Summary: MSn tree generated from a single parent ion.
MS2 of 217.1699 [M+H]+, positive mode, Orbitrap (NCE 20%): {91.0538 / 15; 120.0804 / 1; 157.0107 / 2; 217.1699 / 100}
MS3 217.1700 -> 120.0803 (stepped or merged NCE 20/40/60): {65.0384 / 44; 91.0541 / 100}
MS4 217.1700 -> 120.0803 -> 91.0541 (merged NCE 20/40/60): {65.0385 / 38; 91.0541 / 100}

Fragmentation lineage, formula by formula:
C14H21N2+ -(C6H11N)-> C8H10N+ -(CH3N)-> C7H7+
Best-fit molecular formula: C14H20N2. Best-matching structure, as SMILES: c1ccc(CN2CCC3(CC2)CNC3)cc1. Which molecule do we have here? 7-benzyl-2,7-diazaspiro[3.5]nonane.
